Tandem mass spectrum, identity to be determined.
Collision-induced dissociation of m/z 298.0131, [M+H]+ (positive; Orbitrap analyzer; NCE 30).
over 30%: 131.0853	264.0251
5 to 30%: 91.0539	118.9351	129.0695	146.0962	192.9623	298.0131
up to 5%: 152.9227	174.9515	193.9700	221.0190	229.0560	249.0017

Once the [M+H]+ adduct is accounted for, M = 298.0131 - 1.0073 = 297.0058 Da.
Formula: C13H12ClNOS2, +3.2 ppm, RDBE 8 (one of 32 candidates at 5 ppm).
My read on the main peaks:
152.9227 C3H2ClOS2+, loss of C10H11N
146.0962 C10H12N+, loss of C3HClOS2
131.0853 C10H11+, loss of C3H2ClNOS2
129.0695 C10H9+, loss of C3H4ClNOS2
91.0539 C7H7+, loss of C6H6ClNOS2; benzyl/tropylium
Answer: C13H12ClNOS2, CC1c2ccccc2CCN1c1ssc(=O)c1Cl
